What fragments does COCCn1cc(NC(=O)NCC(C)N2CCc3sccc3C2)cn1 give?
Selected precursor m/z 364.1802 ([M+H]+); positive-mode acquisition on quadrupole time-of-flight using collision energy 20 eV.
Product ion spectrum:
87.0919 0.04
168.0775 0.03
180.0849 0.04
197.1116 0.23
223.0908 0.05
225.1354 0.57
254.1617 0.14
364.1802 1.00
